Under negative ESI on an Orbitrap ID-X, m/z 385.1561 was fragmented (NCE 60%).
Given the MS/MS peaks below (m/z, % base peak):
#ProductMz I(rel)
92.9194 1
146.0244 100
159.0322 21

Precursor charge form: [M-H]-
Suggest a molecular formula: C24H22N2O3
Elemental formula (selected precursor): C24H21N2O3-
Peak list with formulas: 159.0322 C9H5NO2-; 146.0244 C8H4NO2-
What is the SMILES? CC(C)CC(C(=O)Nc1ccc2ccccc2c1)N1C(=O)c2ccccc2C1=O
